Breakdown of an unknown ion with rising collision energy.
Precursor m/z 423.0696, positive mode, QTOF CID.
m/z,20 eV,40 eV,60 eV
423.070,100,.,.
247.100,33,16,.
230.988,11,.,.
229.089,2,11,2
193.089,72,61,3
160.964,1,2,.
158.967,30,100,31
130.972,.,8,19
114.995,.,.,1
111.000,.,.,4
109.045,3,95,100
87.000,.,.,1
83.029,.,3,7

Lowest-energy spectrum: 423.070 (C18H17ClFN4O3S+) on top. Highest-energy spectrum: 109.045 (C7H6F+) on top.
Question: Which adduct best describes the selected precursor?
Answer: [M+H]+
Question: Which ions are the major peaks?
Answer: 230.988 C9H8ClO3S+, 158.967 C6H4ClOS+, 109.045 C7H6F+
Question: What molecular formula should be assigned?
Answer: C18H16ClFN4O3S
Question: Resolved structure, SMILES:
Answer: O=C(CCS(=O)(=O)c1ccc(Cl)cc1)Nc1ncn(Cc2cccc(F)c2)n1
Question: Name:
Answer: 3-(4-chlorobenzenesulfonyl)-N-{1-[(3-fluorophenyl)methyl]-1H-1,2,4-triazol-3-yl}propanamide
